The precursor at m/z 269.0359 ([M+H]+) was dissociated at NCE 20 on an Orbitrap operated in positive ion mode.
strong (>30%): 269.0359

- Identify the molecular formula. C11H10Cl2N4
